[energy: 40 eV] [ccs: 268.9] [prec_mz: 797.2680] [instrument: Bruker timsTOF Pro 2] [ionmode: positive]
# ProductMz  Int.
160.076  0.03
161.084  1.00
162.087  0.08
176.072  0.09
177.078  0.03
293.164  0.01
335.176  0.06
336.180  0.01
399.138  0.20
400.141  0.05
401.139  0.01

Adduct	[2M+H]+
Neutral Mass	398.1300
Formula	C21H22N2O4S
Smiles	CC(=O)N1CCCc2ccc(S(=O)(=O)Nc3ccc4oc(C)c(C)c4c3)cc21
